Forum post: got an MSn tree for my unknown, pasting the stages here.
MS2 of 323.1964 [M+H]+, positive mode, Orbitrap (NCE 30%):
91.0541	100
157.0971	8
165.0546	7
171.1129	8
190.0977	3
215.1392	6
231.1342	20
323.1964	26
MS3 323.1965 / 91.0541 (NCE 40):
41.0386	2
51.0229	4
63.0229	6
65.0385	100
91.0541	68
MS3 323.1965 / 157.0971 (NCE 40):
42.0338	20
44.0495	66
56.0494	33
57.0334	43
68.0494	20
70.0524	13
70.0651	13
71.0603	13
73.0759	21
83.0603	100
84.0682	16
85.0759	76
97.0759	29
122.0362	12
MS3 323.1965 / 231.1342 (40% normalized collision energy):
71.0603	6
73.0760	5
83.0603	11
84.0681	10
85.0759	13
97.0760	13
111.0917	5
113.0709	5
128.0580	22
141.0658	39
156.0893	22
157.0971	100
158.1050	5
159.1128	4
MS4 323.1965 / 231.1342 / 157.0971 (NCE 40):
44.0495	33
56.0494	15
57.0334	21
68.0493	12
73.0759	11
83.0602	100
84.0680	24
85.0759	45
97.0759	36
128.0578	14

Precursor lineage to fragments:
C17H27N2O4+, minus C10H20N2O4 gives C7H7+
C17H27N2O4+, minus C10H14O2 gives C7H13N2O2+
C17H27N2O4+, minus C7H8 gives C10H19N2O4+, minus C3H6O2 gives C7H13N2O2+
Q: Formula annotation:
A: C17H26N2O4
Q: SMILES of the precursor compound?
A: CCOC(=O)N1CCN(CC(O)COCc2ccccc2)CC1
